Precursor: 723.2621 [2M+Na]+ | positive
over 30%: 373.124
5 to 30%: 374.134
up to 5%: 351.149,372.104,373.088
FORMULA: C17H17F3N4O
INSTRUMENT: Bruker timsTOF Pro 2
COLLISION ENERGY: stepped 20/40 eV
CCS: 279.2
